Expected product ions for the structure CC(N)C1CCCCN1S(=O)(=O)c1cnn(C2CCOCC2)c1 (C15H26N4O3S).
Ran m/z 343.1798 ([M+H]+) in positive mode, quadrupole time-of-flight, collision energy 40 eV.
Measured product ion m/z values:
strong (>30%): 215.0492 [C8H11N2O3S+] 130.9914 [C3H3N2O2S+]
medium (5-30%): 121.0766 [C7H9N2+] 112.1122 [C7H14N+] 83.0501 [C5H7O+] 95.0613 [C5H7N2+]
weak (<5%): 326.1538 [C15H24N3O3S+] 110.0967 [C7H12N+] 85.0647 [C5H9O+] 167.0819 95.0857 [C7H11+] 133.0762 [C8H9N2+] 123.0920 [C7H11N2+] 84.0809 [C5H10N+] 179.1183
